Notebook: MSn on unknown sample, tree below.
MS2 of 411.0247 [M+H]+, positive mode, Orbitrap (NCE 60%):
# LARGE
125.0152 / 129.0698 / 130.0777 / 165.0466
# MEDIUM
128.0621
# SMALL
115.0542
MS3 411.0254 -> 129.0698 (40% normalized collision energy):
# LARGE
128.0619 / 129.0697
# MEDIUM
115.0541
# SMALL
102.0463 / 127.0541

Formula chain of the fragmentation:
C19H18Cl3N2S+ -(C9H9Cl3N2S)-> C10H9+
Candidate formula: C19H17Cl3N2S
Name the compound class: Benzene and substituted derivatives / Phenylbutylamines
Propose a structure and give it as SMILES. Clc1ccc(CCC(Cn2ccnc2)Sc2c(Cl)cccc2Cl)cc1
Title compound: Butoconazole
